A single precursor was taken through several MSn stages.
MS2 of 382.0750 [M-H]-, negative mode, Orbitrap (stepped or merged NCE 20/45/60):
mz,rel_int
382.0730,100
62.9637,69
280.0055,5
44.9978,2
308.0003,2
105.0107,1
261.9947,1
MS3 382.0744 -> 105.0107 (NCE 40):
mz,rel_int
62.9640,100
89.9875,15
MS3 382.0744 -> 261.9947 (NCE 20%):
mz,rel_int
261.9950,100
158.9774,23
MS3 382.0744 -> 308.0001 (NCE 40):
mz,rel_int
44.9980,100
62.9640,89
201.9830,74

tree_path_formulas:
C15H23Cl2NO4P- -(C12H17Cl2NO2)-> C3H6O2P-
C15H23Cl2NO4P- -(C5H12O3)-> C10H11Cl2NOP-
C15H23Cl2NO4P- -(C4H10O)-> C11H13Cl2NO3P-
Which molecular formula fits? C15H24Cl2NO4P. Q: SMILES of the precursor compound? CCOC(OCC)P(=O)(O)CCCNCc1ccc(Cl)c(Cl)c1.
